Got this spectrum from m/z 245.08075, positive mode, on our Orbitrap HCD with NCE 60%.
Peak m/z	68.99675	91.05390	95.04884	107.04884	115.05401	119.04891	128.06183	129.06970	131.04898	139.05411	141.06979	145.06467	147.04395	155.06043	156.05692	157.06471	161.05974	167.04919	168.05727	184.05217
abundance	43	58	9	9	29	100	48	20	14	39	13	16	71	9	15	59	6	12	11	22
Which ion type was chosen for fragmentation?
[M+H]+
Assigned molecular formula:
C14H12O4
Predicted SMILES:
COc1cc(C=Cc2ccc(O)cc2)oc(=O)c1
Identify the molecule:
6-[2-(4-Hydroxyphenyl)ethenyl]-4-methoxypyran-2-one
